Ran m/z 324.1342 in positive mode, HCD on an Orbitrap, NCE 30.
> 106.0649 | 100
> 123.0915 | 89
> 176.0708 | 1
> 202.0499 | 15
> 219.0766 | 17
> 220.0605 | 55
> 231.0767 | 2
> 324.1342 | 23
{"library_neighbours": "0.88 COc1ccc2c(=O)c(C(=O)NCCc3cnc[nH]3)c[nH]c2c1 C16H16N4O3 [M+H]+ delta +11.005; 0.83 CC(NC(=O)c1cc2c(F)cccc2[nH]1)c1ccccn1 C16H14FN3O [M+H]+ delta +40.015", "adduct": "[M+H]+", "formula": "C18H17N3O3", "fragments": "219.0766 C11H11N2O3+, 202.0499 C11H8NO3+, 123.0915 C7H11N2+, 106.0649 C7H8N+", "smiles": "COc1ccc2c(=O)c(C(=O)NCCc3ccccn3)c[nH]c2c1"}
